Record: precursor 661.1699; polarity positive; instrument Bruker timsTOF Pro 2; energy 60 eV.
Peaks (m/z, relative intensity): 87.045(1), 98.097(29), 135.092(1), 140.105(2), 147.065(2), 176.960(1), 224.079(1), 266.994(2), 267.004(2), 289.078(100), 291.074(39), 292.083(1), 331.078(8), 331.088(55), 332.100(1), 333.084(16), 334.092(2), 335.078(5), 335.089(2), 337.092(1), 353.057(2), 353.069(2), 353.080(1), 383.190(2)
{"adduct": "[2M+H]+", "formula": "C14H19ClN2O3S", "groups": "amide; sulfonamide; benzene ring; piperidine; aryl chloride", "smiles": "CC(=O)N1CCC(CNS(=O)(=O)c2cccc(Cl)c2)CC1"}
